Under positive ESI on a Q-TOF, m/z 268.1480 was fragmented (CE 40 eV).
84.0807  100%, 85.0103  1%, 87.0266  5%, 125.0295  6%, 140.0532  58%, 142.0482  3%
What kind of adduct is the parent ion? [M+H]+
Theoretical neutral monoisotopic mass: 267.1405
What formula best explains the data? C13H21N3OS
The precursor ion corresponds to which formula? C13H22N3OS+
Assign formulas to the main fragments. 140.0532 C7H10NS+; 125.0295 C6H7NS+; 84.0807 C5H10N+
Anything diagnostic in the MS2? 84.0807 = tetrahydropyridinium (piperidine type)
Elucidated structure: CCc1cnc(C(C)NC(=O)C2CCCCN2)s1
